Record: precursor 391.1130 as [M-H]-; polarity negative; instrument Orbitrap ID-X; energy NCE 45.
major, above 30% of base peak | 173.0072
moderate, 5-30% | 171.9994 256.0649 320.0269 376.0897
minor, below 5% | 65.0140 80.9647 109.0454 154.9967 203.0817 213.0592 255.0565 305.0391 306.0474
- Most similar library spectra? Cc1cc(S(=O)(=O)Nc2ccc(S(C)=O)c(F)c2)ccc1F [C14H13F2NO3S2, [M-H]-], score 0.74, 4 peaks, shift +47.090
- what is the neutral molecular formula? C19H21FN2O4S
- DBE: 10
- Can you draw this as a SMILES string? Cc1cc(F)ccc1S(=O)(=O)Nc1ccc2c(c1)N(C)C(=O)C(C)(C)CO2
